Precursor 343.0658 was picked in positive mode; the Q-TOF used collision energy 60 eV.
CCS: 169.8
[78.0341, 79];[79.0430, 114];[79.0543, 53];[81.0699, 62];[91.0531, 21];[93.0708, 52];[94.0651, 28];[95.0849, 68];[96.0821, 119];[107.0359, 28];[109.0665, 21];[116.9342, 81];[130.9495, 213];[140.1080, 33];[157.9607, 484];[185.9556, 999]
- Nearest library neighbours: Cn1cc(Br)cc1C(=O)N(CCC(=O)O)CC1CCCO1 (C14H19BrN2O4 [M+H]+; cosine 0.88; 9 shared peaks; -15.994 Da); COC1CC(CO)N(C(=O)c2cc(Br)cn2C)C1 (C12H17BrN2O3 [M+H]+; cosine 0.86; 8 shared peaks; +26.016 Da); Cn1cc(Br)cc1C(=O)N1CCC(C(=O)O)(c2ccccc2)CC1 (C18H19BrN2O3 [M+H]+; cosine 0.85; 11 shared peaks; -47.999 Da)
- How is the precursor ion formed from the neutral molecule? [M+H]+
- Deduce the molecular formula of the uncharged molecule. C14H19BrN2O3
- Assigned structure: Cn1cc(Br)cc1C(=O)N1CCCC(CCC(=O)O)C1
